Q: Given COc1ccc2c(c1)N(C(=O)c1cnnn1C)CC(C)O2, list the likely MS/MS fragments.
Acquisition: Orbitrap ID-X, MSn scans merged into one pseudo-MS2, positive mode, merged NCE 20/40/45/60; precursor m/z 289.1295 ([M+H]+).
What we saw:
56.0130 39
68.0493 40
93.0208 43
104.0494 48
116.0494 49
123.0438 40
136.0391 74
139.0613 247
150.0547 144
163.0626 154
164.0341 202
164.0705 43
178.0862 470
190.0609 55
202.0610 39
205.0846 47
216.0643 146
229.0973 45
247.0825 183
289.1296 999
